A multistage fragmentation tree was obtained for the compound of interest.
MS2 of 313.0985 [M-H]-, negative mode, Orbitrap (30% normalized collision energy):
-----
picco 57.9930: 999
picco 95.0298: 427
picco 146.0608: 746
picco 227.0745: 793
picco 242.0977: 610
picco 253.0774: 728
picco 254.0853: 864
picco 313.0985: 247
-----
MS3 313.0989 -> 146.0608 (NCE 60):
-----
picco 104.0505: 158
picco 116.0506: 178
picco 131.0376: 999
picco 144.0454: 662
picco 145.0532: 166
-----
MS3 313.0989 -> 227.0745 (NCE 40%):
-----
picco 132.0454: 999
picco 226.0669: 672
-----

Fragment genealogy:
C17H14FN2O3- -(FH5NO3)-> C17H9N-
formula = C17H15FN2O3
smiles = Cn1cc(C=CC(=O)c2cccc(F)c2)cc1C=CC(=O)NO
